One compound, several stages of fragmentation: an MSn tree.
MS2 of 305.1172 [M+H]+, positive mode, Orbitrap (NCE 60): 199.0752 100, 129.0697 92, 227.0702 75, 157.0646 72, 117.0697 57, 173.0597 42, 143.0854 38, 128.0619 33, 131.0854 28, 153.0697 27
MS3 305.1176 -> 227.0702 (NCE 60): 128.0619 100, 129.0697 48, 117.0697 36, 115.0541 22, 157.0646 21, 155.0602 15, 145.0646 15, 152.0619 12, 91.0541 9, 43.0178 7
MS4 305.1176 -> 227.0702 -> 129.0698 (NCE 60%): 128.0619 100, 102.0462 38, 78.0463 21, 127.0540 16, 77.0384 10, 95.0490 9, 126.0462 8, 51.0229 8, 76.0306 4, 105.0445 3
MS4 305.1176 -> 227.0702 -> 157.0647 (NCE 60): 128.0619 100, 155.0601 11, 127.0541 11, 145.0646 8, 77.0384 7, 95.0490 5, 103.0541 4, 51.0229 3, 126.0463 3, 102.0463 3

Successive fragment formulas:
C20H17O3+ -(C6H6)-> C14H11O3+ -(C3H2O2)-> C11H9O+
1. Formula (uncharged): C20H16O3
2. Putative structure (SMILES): C(c1ccccc1)c1c(O)c2c(oc1=O)CCc1ccccc1-2
